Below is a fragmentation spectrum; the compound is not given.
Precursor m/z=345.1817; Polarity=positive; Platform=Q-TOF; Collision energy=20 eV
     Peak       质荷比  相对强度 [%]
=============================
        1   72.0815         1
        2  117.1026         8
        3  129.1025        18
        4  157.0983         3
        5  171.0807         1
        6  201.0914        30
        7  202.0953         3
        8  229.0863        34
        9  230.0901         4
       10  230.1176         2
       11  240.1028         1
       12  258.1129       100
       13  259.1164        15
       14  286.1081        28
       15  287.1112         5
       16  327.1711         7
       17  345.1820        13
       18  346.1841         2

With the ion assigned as [M+H]+, the free molecule has mass 345.1817 - 1.0073 = 344.1744.
Note: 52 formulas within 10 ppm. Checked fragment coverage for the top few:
C12H24N8O2S +0.4 ppm, 89%
C19H24N2O4 +2.4 ppm, 89%
C9H22F2N8O4 +3.5 ppm, 89%
C11H28N4O6S +4.3 ppm, 88%
Tie-break: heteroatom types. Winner C19H24N2O4 (+2.4 ppm, RDBE 9); runner-up C12H24N8O2S needs more element kinds.
Going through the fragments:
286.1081 C16H16NO4+, loss of C3H9N
258.1129 C15H16NO3+, loss of C4H9NO
229.0863 C14H13O3+, loss of C5H12N2O
201.0914 C13H13O2+, loss of C6H12N2O2
129.1025 C6H13N2O+, loss of C13H12O3
Structural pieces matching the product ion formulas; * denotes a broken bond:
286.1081 *C(=O)CNC(=O)COc1ccc2oc3c(c2c1)CCCC3
258.1129 *CNC(=O)COc1ccc2oc3c(c2c1)CCCC3
229.0863 *C(=O)COc1ccc2oc3c(c2c1)CCCC3
201.0914 *COc1ccc2oc3c(c2c1)CCCC3
The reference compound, CCCNC(=O)CNC(=O)COc1ccc2oc3c(c2c1)CCCC3, has the formula C19H24N2O4.
